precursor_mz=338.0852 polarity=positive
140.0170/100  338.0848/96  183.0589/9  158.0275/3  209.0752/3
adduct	[M+H]+
formula	C14H16ClN5OS
smiles	c1(N2CCN(C(=O)c3nc(C)sc3C)CC2)ncncc1Cl
instrument	Bruker timsTOF Pro 2
collision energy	20 eV
